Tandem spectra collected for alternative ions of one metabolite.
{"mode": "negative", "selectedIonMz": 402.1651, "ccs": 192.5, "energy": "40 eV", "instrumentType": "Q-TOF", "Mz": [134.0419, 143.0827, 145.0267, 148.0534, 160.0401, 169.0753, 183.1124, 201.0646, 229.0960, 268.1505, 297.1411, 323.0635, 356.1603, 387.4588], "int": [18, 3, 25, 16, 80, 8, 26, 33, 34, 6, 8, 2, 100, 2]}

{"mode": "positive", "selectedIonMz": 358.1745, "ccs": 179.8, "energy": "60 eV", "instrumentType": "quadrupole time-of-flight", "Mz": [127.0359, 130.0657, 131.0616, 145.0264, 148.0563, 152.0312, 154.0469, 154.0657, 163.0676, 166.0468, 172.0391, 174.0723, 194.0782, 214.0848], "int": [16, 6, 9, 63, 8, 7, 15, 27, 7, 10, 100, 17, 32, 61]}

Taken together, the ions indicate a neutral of 357.1669 from 402.1651 as [M+HCOO]-, 357.1672 from 358.1745 as [M+H]+.
formula: C17H22F3N3O2
fragments: from the [M+H]+ precursor, 214.0848 C11H11F3N+, 194.0782 C11H10F2N+, 166.0468 C9H6F2N+, 145.0264 C7H4F3+, 127.0359 C7H5F2+
smiles: O=C(NC1CCOCC1)NC1CCN(c2ccccc2C(F)(F)F)C1
name: 1-(oxan-4-yl)-3-{1-[2-(trifluoromethyl)phenyl]pyrrolidin-3-yl}urea
